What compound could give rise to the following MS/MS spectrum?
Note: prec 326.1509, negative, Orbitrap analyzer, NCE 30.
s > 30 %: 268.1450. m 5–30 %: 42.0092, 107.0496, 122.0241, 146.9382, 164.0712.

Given [M-H]-, one obtains M = 326.1509 + 1.0073 = 327.1582 Da.
Candidate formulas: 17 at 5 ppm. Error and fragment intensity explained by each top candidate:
C18H21N3O3 -0.4 ppm, 94%
C13H22ClN7O +2.3 ppm, 94%
C12H22N7O2P +2.8 ppm, 94%
C11H18FN9O2 +4.4 ppm, 94%
Fragment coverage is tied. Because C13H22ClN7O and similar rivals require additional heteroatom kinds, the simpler C18H21N3O3 is chosen (-0.4 ppm; RDBE 10).
Going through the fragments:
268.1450 C16H18N3O-, loss of C2H2O2
164.0712 C9H10NO2-, loss of C9H10N2O
122.0241 C6H4NO2-, loss of C12H16N2O
107.0496 C7H7O-, loss of C11H13N3O2
Fragment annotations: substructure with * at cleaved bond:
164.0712 *NC(=O)COc1ccc(C)cc1
107.0496 *Oc1ccc(C)cc1
Solution: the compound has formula C18H21N3O3 and SMILES Cc1ccc(OCC(=O)NCCCNC(=O)c2cccnc2)cc1.
